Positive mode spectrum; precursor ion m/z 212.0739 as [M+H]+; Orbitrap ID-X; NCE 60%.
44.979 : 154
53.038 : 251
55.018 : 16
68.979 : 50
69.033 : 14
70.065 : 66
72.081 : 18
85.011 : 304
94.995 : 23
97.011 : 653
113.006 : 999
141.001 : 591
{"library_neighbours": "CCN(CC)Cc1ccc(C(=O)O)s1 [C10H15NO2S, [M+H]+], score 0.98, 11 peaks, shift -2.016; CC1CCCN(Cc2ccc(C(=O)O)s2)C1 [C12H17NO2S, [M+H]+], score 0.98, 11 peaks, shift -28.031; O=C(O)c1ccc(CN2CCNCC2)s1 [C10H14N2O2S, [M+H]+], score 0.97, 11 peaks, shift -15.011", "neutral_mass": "211.0667", "candidate_formulas": "C10H13NO2S (-0.4 ppm), C8H7F2N5 (-1.6 ppm), C5H14ClN5S (+3.7 ppm), C7H11F2NO4 (+4.8 ppm)", "formula": "C10H13NO2S", "diagnostic_ions": "70.065 = pyrrolinium (proline/pyrrolidine immonium)", "smiles": "O=C(O)c1ccc(CN2CCCC2)s1"}
